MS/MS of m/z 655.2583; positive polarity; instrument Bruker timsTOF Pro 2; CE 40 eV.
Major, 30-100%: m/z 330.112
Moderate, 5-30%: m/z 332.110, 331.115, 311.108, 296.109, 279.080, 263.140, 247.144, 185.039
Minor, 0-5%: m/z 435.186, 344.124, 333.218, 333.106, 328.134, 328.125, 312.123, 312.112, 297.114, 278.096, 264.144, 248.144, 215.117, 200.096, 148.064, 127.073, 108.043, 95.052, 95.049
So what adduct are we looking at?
[2M+H]+
Write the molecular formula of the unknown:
C14H21N3O4S
Assign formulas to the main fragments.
247.144 C14H19N2O2+
Write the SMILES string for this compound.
CNc1ccc(S(N)(=O)=O)cc1NC(=O)CC1(OC)CCC1
